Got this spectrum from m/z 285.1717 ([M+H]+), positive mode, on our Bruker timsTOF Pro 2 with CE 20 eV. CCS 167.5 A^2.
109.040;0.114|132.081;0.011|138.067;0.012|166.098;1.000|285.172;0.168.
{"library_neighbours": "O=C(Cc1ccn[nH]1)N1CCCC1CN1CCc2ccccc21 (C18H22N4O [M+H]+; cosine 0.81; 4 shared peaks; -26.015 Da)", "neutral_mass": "284.1637", "candidate_formulas": "C16H20N4O (+2.5 ppm), C10H22F2N4O3 (-5.5 ppm), C15H24O5 (+7.2 ppm), C11H26FN2O3P (-7.3 ppm); 16 CHNOPSFCl formulas within 10 ppm", "formula": "C16H20N4O", "fragments": "166.098 C8H12N3O+, 109.040 C5H5N2O+", "smiles": "Cn1cc(C(=O)NCCCN2CCc3ccccc32)cn1"}
